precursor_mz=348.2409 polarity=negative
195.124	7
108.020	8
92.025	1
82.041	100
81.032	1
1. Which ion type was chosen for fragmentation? [M-H]-
2. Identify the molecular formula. C18H31N5O2
3. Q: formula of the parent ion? C18H30N5O2-
4. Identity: 4-methyl-2-{[1-(2-methylpropyl)pyrrolidin-3-yl]formamido}-N-(1H-pyrazol-3-yl)pentanamide
5. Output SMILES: CC(C)CC(NC(=O)C1CCN(CC(C)C)C1)C(=O)Nc1cc[nH]n1
6. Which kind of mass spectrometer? Bruker timsTOF Pro 2
7. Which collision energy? 60 eV
8. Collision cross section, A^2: 196.5
